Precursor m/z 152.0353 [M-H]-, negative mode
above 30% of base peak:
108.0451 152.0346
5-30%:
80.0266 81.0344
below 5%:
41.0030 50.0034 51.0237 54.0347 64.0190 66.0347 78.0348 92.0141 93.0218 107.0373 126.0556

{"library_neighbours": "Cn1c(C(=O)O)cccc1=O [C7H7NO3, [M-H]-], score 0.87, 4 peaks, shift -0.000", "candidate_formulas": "C7H7NO3 (-0.1 ppm), C5H9F2NS (+1.3 ppm)", "formula": "C7H7NO3", "fragments": "108.0451 C6H6NO-; 93.0218 C5H3NO-; 92.0141 C5H2NO-", "neutral_losses": "CO2 (carbon dioxide) to 108.0451", "smiles": "Cn1cc(C(=O)O)ccc1=O", "instrument": "Orbitrap ID-X, MSn scans merged into one pseudo-MS2", "collision_energy": "merged NCE 15/20/40/60"}
